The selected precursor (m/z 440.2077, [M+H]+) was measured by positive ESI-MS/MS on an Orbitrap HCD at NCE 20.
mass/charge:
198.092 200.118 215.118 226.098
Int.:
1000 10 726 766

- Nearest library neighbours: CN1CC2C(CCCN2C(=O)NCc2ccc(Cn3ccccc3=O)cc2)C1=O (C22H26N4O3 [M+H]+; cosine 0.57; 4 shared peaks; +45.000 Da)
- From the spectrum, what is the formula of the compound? C26H25N5O2
- What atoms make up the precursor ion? C26H26N5O2+
- functional_groups: urea; benzene ring; pyridine; pyrazole
- SMILES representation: O=C(Nc1cc(C2CC2)nn1-c1ccccc1)NC(Cn1ccccc1=O)c1ccccc1
